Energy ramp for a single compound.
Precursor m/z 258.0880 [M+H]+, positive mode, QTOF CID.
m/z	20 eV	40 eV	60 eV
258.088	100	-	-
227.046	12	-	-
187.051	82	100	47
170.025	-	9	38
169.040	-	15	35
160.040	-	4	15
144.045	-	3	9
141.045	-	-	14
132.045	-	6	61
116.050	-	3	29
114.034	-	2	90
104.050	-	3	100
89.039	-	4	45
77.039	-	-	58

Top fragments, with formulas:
227.046 C12H7N2O3+; 187.051 C10H7N2O2+; 170.025 C10H4NO2+; 169.040 C10H5N2O+; 141.045 C9H5N2+; 77.039 C6H5+
Chemical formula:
C13H11N3O3
Structure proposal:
CNC(=O)Cn1cnc2c(oc3ccccc32)c1=O
